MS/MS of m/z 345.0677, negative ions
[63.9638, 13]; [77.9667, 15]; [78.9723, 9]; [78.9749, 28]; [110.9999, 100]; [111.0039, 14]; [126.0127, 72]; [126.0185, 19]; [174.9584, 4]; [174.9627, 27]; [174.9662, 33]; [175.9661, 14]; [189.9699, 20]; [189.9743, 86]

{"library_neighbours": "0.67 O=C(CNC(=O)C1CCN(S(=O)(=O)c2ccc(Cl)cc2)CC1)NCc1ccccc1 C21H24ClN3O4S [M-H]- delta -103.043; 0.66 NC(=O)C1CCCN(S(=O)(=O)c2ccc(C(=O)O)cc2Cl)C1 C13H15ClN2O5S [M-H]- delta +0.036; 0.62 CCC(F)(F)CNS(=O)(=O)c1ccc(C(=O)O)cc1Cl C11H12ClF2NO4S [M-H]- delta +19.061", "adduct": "[M-H]-", "formula": "C14H19ClN2O4S", "fragments": "189.9743 C6H5ClNO2S-; 110.9999 C6H4Cl-; 78.9749 HNO2S-", "name": "1-(4-chlorobenzenesulfonyl)-N-(2-hydroxyethyl)piperidine-4-carboxamide", "smiles": "O=C(NCCO)C1CCN(S(=O)(=O)c2ccc(Cl)cc2)CC1", "instrument": "Bruker timsTOF Pro 2", "collision_energy": "60 eV", "ccs": "174.4"}
